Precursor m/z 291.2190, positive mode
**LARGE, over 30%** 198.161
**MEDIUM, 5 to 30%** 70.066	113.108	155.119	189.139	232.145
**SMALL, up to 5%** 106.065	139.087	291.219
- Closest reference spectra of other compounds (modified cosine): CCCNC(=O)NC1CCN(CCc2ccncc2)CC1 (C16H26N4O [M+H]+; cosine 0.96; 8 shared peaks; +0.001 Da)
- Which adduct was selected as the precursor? [M+H]+
- Which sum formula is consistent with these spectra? C16H26N4O
- Ion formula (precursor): C16H27N4O+
- Structure, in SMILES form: CC(C)NC(=O)NC1CCN(CCc2ccncc2)CC1
- Instrument: Bruker timsTOF Pro 2
- Collision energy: 20/40/60 eV combined
- CCS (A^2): 169.3
